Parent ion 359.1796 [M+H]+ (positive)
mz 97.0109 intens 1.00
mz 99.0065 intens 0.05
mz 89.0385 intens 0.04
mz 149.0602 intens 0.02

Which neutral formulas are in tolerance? C20H26N2O2S (+2.3 ppm), C12H30N4O4S2 (+4.1 ppm), C14H31O8P (-9.3 ppm); 68 CHNOPSFCl formulas within 10 ppm. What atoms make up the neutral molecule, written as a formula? C20H26N2O2S. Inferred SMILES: COCc1ccc(C(=O)NCC2CCN(Cc3cccs3)CC2)cc1. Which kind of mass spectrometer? Bruker timsTOF Pro 2. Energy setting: 60 eV. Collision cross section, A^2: 190.4.
